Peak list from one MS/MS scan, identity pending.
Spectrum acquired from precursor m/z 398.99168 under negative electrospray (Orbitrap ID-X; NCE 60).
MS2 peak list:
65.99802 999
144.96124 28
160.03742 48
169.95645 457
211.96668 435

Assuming [M-H]-, subtracting the adduct gives 398.99168 + 1.0073 = 399.9990 Da for the neutral.
Neutral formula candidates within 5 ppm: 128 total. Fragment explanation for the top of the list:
C14H6ClN8O3P +0.1 ppm, 100%
C15H6Cl2N8O2 -0.3 ppm, 100%
C17H9Cl2F3N2O2 -0.9 ppm, 100%
Tie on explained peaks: C17H9Cl2F3N2O2 vs C15H6Cl2N8O2. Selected C17H9Cl2F3N2O2 at -0.9 ppm, RDBE 12.
Fragment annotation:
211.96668 C9H4Cl2NO-, loss of C8H4F3NO
160.03742 C7H5F3N-, loss of C10H3Cl2NO2
65.99802 C3NO-, loss of C14H8Cl2F3NO
Spectrum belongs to TPC2-A1-N (C17H9Cl2F3N2O2); structure given as N#CC(C(=O)Nc1ccc(C(F)(F)F)cc1)=C(O)c1cc(Cl)cc(Cl)c1.
